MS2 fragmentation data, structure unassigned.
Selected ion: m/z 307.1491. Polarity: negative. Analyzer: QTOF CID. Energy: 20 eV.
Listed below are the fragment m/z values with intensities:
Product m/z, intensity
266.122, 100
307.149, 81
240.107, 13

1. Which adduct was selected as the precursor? [M-H]-
2. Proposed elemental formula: C16H24N2O2S
3. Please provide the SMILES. Cc1cc(C(C)(C)C)cc(C)c1S(=O)(=O)NC(C)CC#N
4. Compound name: 4-tert-butyl-N-(1-cyanopropan-2-yl)-2,6-dimethylbenzene-1-sulfonamide
